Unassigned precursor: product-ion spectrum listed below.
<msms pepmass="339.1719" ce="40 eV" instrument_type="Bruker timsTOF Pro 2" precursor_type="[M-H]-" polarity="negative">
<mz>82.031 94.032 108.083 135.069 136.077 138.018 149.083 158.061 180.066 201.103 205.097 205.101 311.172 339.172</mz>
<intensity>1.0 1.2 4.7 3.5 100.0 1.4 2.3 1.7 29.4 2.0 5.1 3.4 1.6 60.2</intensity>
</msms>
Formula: C20H24N2O3
Smiles: CC(C)c1cc(C(=O)N2CCOC(Cc3ccccc3)C2)cc(O)n1
